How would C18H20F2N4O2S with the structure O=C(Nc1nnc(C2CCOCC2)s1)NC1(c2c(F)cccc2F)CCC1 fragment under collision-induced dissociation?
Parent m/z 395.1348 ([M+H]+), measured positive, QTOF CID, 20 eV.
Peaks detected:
127.0364 39
167.0675 632
186.0702 868
188.0668 53
212.0494 28
229.0761 999
231.0736 59
395.1359 759
CCS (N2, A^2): 191.5
